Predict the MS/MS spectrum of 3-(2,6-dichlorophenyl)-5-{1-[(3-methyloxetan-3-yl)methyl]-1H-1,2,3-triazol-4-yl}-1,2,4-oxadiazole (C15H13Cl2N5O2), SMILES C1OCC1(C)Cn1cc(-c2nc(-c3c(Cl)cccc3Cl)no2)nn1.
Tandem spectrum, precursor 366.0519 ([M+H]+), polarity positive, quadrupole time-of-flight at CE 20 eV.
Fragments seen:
strong (>30%): 180.0773
medium (5-30%): 85.0652 [C5H9O+] 112.0764 186.9830 [C7H5Cl2N2+] 198.0883 253.9885 308.0406 366.0525 [C15H14Cl2N5O2+]
weak (<5%): 94.0656 171.9723 212.9621 [C8H3Cl2N2O+] 338.0463
